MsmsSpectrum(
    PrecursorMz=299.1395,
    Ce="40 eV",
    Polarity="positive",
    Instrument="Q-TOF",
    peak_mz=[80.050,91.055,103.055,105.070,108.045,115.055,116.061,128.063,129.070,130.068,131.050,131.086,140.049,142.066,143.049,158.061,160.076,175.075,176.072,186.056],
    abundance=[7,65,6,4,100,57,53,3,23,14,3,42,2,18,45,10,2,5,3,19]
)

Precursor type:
[M+H]+
Best-fit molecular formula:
C17H18N2O3
Fragmentation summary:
115.055 C9H7+; 108.045 C6H6NO+; 91.055 C7H7+
Substructure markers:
91.055 = benzyl/tropylium
Which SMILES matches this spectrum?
COC(=O)c1cccc2c1CCN(C(=O)c1c[nH]cc1C)C2
